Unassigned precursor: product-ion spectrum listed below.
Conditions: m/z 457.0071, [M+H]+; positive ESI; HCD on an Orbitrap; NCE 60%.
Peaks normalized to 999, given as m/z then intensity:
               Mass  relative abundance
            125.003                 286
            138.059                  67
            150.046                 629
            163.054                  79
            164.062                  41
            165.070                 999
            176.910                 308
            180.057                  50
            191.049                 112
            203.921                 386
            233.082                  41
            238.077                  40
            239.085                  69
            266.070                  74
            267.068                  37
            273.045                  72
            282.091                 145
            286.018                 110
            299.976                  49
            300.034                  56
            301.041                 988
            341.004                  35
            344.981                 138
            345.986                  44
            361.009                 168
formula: C17H15BrClFN4O3
class: Organoheterocyclic compounds / Benzimidazoles
smiles: C(O)CONC(=O)c1cc2c(ncn2C)c(F)c1Nc1ccc(Br)cc1Cl
name: Selumetinib
